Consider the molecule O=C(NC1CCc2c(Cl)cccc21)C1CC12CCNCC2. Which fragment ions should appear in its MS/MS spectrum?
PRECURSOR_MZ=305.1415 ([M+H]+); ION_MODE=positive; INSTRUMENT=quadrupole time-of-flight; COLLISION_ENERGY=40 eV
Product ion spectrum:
77.039:2 [C6H5+];79.055:6 [C6H7+];81.070:19 [C6H9+];83.086:6 [C6H11+];84.081:9 [C5H10N+]
91.055:3 [C7H7+];93.071:3 [C7H9+];94.066:3 [C6H8N+];96.081:2 [C6H10N+];109.066:28 [C7H9O+]
110.097:8 [C7H12N+];115.055:25 [C9H7+];116.063:27 [C9H8+];120.082:3 [C8H10N+];121.066:2 [C8H9O+]
126.092:13 [C7H12NO+];138.092:12 [C8H12NO+];151.032:100 [C9H8Cl+]
Collision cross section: 177.3
